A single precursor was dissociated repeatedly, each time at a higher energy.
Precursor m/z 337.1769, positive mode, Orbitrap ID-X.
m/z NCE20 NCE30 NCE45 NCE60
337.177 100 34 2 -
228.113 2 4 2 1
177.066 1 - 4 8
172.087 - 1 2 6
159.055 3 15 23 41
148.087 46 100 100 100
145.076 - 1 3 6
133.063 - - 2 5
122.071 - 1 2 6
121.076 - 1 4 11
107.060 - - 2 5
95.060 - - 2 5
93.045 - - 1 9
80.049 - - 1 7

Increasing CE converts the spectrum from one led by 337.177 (C18H21N6O+) to one led by 148.087 (C8H10N3+).
Precursor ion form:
[M+H]+
Main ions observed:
159.055 C9H7N2O+, 148.087 C8H10N3+, 121.076 C7H9N2+
Empirical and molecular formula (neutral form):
C18H20N6O
2D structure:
Cc1ccc(N2CC(N(C)C(=O)c3nn(C)c4ccccc34)C2)nn1
